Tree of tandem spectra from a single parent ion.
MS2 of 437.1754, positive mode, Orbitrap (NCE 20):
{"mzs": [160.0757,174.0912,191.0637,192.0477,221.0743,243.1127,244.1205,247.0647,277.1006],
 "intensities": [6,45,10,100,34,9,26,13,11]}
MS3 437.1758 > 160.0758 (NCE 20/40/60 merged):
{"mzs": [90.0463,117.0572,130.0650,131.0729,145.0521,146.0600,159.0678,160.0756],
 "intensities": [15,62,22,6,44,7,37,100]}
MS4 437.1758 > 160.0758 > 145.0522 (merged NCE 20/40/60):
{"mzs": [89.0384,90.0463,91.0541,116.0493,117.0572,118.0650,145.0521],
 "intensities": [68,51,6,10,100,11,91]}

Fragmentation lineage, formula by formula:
C22H25N6O2S+ -(C12H15N5OS)-> C10H10NO+ -(CH3)-> C9H7NO+
- Which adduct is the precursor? [M+H]+
- Which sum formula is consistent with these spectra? C22H24N6O2S
- Chemotaxonomic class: Tetrazoles
- Candidate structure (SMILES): c1(OC)ccc2c(CCNC(=O)C(C)Sc3nnnn3-c3cccc(C)c3)c[nH]c2c1
